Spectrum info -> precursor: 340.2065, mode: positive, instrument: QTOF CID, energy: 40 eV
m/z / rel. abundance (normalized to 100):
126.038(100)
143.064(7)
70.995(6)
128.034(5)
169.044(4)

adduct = [M+H]+
formula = C17H29N3O2S
smiles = CCc1nc(CNC(=O)NCC2CCCOC2C(C)(C)C)cs1
